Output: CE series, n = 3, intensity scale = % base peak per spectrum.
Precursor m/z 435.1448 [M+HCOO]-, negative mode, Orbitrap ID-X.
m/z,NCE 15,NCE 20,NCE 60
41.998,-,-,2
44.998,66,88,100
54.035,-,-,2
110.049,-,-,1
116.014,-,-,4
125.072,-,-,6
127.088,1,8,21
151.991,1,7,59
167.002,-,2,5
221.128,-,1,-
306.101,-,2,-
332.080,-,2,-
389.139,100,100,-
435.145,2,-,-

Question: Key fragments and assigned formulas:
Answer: 389.139 C19H22ClN4O3-, 151.991 C7H3ClNO-, 127.088 C6H11N2O-
Question: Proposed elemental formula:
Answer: C19H23ClN4O3
Question: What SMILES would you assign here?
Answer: CN(CC(=O)NC1CC1)C(=O)C1CCN(c2noc3ccc(Cl)cc23)CC1
